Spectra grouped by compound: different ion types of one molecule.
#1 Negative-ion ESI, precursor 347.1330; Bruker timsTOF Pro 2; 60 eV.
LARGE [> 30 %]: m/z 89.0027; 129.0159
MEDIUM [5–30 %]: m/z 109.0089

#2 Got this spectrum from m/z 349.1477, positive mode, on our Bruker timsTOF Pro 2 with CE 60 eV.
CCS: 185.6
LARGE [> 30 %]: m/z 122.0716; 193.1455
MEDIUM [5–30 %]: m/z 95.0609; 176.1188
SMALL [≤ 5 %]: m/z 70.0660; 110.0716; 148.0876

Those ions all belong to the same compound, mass 348.1403 from 347.1330 as [M-H]-, 348.1404 from 349.1477 as [M+H]+.
{"formula": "C17H18F2N4O2", "fragments": "from the [M+H]+ precursor, 122.0716 C6H8N3+, 110.0716 C5H8N3+, 95.0609 C5H7N2+", "smiles": "Cc1cc(N2CCC(NC(=O)c3c(O)cc(F)cc3F)CC2)ncn1"}
